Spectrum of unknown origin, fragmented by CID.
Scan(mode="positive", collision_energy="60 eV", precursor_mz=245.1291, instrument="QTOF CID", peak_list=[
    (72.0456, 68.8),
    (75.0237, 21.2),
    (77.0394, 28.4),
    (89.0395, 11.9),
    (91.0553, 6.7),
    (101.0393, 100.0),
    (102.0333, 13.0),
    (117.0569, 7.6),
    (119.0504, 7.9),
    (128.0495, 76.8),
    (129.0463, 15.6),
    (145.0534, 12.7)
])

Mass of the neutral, [M+H]+ basis: 245.1291 - 1.0073 = 244.1218 Da
Filtering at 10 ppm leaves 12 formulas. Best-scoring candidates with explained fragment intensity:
C7H16N8S -0.2 ppm, 24%
C11H17FN2O3 -2.0 ppm, 74%
C14H16N2O2 +2.6 ppm, 100%
C9H16F4N2O +8.0 ppm, 37%
C7H13FN8O +9.0 ppm, 94%
On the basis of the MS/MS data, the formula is C14H16N2O2 (+2.6 ppm; 8 rings and double bonds).
Subformula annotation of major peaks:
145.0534 C9H7NO+, loss of C5H10NO
128.0495 C9H6N+, loss of C5H11NO2
117.0569 C8H7N+, loss of C6H10NO2
77.0394 C6H5+, loss of C8H12N2O2; phenyl
72.0456 C3H6NO+, loss of C11H11NO
These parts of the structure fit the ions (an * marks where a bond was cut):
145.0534 *Oc1cccc2cccnc12
128.0495 *c1cccc2cccnc12
Assigned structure CCN(CC)C(=O)Oc1cccc2cccnc12; molecular formula C14H16N2O2.
